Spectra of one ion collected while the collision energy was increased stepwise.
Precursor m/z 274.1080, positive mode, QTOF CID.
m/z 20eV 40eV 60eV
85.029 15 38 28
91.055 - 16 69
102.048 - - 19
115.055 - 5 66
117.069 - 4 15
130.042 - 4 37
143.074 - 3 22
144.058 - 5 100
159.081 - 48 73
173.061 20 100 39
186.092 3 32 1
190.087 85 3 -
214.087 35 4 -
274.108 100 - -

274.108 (C15H16NO4+) dominates at low energy and 144.058 (C10H8O+) at high energy.
{"adduct": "[M+H]+", "fragments": "214.087 C13H12NO2+; 190.087 C11H12NO2+; 186.092 C12H12NO+; 173.061 C11H9O2+; 144.058 C10H8O+; 143.074 C10H9N+; 130.042 C9H6O+; 117.069 C9H9+", "formula": "C15H15NO4", "smiles": "C1OC(=O)CC1NC(=O)c1coc2ccc(CC)cc12"}
